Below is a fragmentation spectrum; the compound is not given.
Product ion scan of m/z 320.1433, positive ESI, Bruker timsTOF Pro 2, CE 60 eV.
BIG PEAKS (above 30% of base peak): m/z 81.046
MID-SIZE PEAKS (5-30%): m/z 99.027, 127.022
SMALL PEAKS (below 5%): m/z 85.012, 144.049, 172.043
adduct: [M+H]+
neutral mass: 319.1354
precursor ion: C16H22N3O2S+
fragments: 172.043 C7H10NO2S+, 127.022 C6H7OS+, 99.027 C5H7S+, 81.046 C4H5N2+
formula: C16H21N3O2S
rdbe: 8
groups: imide, thioether, pyrazole
smiles: O=C1N(Cc2ccn(C3CCCC3)n2)C(=O)CC12CCSC2
